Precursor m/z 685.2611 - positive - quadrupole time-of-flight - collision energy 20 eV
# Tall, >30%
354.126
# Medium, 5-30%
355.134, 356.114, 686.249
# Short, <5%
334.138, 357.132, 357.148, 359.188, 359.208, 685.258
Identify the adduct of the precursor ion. [2M+Na]+. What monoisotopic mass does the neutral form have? 331.1354. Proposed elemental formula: C17H21N3O2S. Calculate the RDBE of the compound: 9.
